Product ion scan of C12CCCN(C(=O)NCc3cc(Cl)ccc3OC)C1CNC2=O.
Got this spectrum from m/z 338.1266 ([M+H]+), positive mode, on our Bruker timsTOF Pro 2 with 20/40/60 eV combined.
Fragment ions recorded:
96.0813,112 C6H10N+
124.0762,194 C7H10NO+
125.0158,518 C7H6Cl+
139.0873,110 C7H11N2O+
141.1028,474 C7H13N2O+
155.0265,999 C8H8ClO+
167.0822,172 C8H11N2O2+
338.1271,97 C16H21ClN3O3+
CCS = 182.7
